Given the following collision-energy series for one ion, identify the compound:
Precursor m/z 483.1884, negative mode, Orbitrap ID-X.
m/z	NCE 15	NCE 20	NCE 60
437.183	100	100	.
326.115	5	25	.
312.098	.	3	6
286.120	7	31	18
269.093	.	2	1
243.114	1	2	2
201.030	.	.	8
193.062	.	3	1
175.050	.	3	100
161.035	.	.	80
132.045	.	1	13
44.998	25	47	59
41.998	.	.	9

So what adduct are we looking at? [M+HCOO]-. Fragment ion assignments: 437.183 C23H25N4O5-; 326.115 C17H16N3O4-; 286.120 C15H16N3O3-. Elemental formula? C23H26N4O5. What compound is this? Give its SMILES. C1(NC(=O)Cn2c(=O)n(CCC(=O)NCc3ccco3)c(=O)c3ccccc32)CCCC1.
